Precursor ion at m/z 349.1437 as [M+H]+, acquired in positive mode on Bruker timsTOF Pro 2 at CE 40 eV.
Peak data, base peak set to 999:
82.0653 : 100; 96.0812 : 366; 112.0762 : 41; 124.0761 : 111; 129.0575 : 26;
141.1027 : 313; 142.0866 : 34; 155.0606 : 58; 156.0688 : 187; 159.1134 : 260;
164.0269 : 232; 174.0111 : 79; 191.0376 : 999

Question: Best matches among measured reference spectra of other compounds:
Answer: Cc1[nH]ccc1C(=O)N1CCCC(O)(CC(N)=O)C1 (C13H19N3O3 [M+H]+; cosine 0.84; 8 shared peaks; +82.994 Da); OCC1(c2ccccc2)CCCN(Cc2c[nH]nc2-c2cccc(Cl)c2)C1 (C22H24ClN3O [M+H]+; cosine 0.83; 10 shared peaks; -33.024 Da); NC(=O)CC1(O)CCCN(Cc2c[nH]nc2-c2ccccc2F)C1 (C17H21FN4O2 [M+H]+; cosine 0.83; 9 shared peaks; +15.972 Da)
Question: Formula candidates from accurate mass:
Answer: C17H21ClN4O2 (+3.2 ppm), C17H29ClOS2 (+4.6 ppm), C9H22F2N6O4S (-7.8 ppm), C13H27F2O4PS (+8.2 ppm), C19H24O4S (-8.9 ppm); 82 CHNOPSFCl formulas within 10 ppm
Question: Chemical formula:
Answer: C17H21ClN4O2
Question: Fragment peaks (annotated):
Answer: 191.0376 C10H8ClN2+, 174.0111 C10H5ClN+, 159.1134 C7H15N2O2+, 156.0688 C10H8N2+, 141.1027 C7H13N2O+, 124.0761 C7H10NO+, 96.0812 C6H10N+, 82.0653 C5H8N+
Question: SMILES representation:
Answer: c1(Cl)cccc(-c2n[nH]cc2CN2CCCC(O)(CC(N)=O)C2)c1
